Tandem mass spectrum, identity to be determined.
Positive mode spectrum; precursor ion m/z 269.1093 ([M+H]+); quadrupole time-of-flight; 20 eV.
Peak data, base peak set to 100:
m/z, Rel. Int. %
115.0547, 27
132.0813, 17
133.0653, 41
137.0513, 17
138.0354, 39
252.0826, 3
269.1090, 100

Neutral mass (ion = [M+H]+): 269.1093 - 1.0073 = 268.1020 Da.
Within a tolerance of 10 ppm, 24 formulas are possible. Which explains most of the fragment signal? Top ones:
C13H14F2N2O2 -1.2 ppm, 98%
C8H15ClF2N6 +2.0 ppm, 88%
C16H13FN2O +3.1 ppm, 100%
C6H11F3N8O +4.6 ppm, 100%
C13H17FN2OS -9.5 ppm, 98%
Although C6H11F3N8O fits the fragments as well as C16H13FN2O does, the formula is C16H13FN2O (+3.1 ppm, RDBE 11).
Proposed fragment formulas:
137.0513 C7H6FN2+, loss of C9H8O
133.0653 C9H9O+, loss of C7H5FN2
132.0813 C9H10N+, loss of C7H4FNO
115.0547 C9H7+, loss of C7H7FN2O
Explained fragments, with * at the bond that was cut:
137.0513 *Nc1cccc(F)c1C#N
133.0653 *C1c2ccccc2CC1O
132.0813 *NC1c2ccccc2CC1*
115.0547 *C1Cc2ccccc2C1*
Formula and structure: C16H13FN2O; N#Cc1c(F)cccc1NC1c2ccccc2CC1O
